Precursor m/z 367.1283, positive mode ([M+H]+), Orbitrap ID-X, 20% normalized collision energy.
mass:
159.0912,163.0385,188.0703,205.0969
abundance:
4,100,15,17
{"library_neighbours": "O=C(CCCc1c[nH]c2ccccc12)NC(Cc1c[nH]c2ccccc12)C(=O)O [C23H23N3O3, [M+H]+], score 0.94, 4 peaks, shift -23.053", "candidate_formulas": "C15H19ClN6O3 (+0.8 ppm), C13H21ClF2N6S (+1.4 ppm), C20H18N2O5 (-1.5 ppm), C15H18F4N2O4 (+2.1 ppm), C15H21F3N2O3S (-4.0 ppm); 54 CHNOPSFCl formulas within 5 ppm", "formula": "C20H18N2O5", "fragments": "205.0969 C11H13N2O2+, 188.0703 C11H10NO2+, 163.0385 C9H7O3+", "diagnostic_ions": "163.0385 = caffeoyl acylium; 159.0912 = tryptophan immonium", "class": "Organic acids and derivatives / Carboxylic acids and derivatives", "groups": "carboxylic acid; amide; phenol; benzene ring; indole", "smiles": "O=C(C=Cc1ccc(O)c(O)c1)NC(Cc1c[nH]c2ccccc12)C(=O)O", "name": "N-Caffeoyltryptophan"}
